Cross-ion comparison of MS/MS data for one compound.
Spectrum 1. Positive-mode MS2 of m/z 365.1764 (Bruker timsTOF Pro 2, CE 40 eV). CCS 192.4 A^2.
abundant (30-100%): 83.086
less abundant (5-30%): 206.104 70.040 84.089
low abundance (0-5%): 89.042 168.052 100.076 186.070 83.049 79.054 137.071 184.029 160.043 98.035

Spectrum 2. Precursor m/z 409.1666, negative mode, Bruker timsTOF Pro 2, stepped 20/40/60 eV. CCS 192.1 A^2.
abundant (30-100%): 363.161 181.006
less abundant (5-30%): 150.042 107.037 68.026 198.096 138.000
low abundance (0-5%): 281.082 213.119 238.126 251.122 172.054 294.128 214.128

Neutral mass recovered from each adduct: 364.1691 from 365.1764 as [M+H]+; 364.1684 from 409.1666 as [M+HCOO]-.
{"formula": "C16H24N6O2S", "fragments": "from the [M+H]+ precursor, 186.070 C7H12N3OS+, 100.076 C5H10NO+, 89.042 C4H9S+, 83.086 C6H11+, 70.040 C2H4N3+", "smiles": "CC(C)C(Sc1nnc(Cn2cncn2)o1)C(=O)NC1CCCCC1"}
